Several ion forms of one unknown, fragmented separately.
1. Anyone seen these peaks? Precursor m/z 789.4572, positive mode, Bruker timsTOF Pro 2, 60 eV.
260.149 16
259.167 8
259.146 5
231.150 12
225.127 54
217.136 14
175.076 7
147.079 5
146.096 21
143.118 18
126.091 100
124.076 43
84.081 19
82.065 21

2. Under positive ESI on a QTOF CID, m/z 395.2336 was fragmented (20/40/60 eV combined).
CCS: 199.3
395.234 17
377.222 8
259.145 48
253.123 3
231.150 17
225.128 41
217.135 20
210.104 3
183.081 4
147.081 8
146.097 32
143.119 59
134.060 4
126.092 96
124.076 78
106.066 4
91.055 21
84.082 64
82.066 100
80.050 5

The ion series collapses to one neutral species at 394.2250 from 789.4572 as [2M+H]+; 394.2263 from 395.2336 as [M+H]+.
formula: C24H30N2O3
fragments: from the [M+H]+ precursor, 143.119 C7H15N2O+; 126.092 C7H12NO+; 124.076 C7H10NO+; 84.082 C5H10N+; 82.066 C5H8N+
name: N-(1-acetylpiperidin-4-yl)-2-phenyl-2-[3-(propan-2-yl)phenoxy]acetamide
smiles: CC(C)c1cccc(OC(C(=O)NC2CCN(C(C)=O)CC2)c2ccccc2)c1
